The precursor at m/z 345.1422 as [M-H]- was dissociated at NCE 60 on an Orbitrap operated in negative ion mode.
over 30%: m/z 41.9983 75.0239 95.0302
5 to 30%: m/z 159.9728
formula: C19H20F2N2O2
rdbe: 10
groups: amide; benzene ring; aryl fluoride
name: 2-fluoro-N-{3-[(2-fluorobenzoyl)amino]-2,2-dimethylpropyl}benzamide
smiles: CC(C)(CNC(=O)c1ccccc1F)CNC(=O)c1ccccc1F
